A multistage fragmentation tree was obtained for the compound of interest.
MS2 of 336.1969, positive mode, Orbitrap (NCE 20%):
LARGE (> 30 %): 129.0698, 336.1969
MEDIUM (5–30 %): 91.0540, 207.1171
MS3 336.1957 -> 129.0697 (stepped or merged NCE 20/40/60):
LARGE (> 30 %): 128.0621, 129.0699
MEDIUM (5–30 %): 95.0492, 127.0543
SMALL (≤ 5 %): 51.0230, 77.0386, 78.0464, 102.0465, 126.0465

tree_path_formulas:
C22H26NO2+ -(C12H17NO2)-> C10H9+
Precursor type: [M+H]+
Identify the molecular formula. C22H25NO2
Chemical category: Benzenoids > Benzene and substituted derivatives > Diphenylmethanes
Output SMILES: O=C(O)C1CCCN(CCC=C(c2ccccc2)c2ccccc2)C1
